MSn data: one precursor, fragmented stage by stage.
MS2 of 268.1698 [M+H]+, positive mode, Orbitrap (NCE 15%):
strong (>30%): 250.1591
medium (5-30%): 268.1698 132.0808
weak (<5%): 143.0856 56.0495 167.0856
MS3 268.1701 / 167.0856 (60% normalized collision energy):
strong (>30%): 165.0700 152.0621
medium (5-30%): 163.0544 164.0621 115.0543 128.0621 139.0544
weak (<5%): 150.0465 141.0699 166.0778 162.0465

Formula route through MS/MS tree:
C18H22NO+, minus C5H11NO gives C13H11+
Q: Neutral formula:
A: C18H21NO
Q: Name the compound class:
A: Diphenylmethanes
Q: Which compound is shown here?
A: Azacyclonol
Q: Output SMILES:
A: OC(c1ccccc1)(c1ccccc1)C1CCNCC1
